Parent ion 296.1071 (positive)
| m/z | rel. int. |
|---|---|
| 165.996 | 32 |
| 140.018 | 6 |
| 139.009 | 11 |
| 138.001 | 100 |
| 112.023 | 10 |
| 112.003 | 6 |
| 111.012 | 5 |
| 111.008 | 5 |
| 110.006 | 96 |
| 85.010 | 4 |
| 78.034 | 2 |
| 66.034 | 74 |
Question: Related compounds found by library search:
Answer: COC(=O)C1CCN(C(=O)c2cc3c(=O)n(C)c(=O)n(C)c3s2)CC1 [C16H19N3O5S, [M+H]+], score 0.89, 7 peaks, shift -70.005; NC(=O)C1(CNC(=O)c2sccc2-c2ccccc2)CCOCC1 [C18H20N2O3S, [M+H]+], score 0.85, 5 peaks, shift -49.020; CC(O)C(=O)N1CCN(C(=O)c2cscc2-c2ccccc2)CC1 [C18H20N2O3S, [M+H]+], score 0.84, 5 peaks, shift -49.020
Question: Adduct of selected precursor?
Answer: [M+H]+
Question: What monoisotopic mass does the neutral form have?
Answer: 295.0991
Question: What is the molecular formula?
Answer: C13H17N3O3S
Question: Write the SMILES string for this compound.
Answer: O=C(c1cc2c(=O)n(C)c(=O)n(C)c2s1)N(C)C(C)C
Question: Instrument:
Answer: Bruker timsTOF Pro 2
Question: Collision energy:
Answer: 60 eV
Question: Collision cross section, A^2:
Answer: 168.0
